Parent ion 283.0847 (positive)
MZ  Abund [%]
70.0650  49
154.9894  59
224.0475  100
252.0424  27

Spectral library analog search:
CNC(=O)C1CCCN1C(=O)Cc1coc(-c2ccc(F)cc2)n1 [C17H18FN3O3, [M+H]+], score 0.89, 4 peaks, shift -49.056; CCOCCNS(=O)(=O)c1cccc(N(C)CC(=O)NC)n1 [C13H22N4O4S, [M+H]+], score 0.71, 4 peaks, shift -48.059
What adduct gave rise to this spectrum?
[M+H]+
Chemical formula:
C13H15ClN2O3
Label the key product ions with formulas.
252.0424 C12H11ClNO3+; 224.0475 C11H11ClNO2+; 154.9894 C7H4ClO2+; 70.0650 C4H8N+
What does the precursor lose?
CH5N (methylamine) to 252.0424
Structure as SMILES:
CNC(=O)C1CCCN1C(=O)c1ccc(O)c(Cl)c1
MS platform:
Orbitrap ID-X
Collision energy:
NCE 20
